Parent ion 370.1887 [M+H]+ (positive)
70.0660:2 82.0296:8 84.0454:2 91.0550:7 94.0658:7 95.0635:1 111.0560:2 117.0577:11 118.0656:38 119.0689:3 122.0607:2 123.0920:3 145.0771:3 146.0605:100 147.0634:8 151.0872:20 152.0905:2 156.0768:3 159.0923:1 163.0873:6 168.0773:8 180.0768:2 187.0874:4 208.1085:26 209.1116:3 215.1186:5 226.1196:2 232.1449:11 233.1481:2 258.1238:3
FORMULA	C19H23N5O3
FRAGMENTS	232.1449 C13H18N3O+, 208.1085 C10H14N3O2+, 146.0605 C9H8NO+, 118.0656 C8H8N+, 117.0577 C8H7N+
SMILES	Cn1c(N2CCC(NC(=O)c3cccnc3C3CC3)C2)cc(=O)n(C)c1=O
INSTRUMENT	Bruker timsTOF Pro 2
COLLISION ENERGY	40 eV
